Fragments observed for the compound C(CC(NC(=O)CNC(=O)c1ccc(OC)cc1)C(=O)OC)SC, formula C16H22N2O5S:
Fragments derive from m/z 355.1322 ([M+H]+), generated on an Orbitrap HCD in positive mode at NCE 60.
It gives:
135.044 (100) 125.059 (6) 105.044 (2) 104.052 (4) 95.049 (6) 61.010 (5) 56.049 (8)
